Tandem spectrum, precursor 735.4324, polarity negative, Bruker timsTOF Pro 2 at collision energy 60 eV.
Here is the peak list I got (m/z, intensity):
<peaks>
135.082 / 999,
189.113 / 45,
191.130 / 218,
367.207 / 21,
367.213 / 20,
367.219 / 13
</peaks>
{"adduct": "[2M-H]-", "neutral_mass": "368.2212", "formula": "C21H28N4O2", "fragments": "191.130 C10H15N4-, 135.082 C9H11O-", "smiles": "Cc1cc(C)c(OCC(=O)N2CCCC(c3n[nH]c(C4CC4)n3)C2)c(C)c1"}
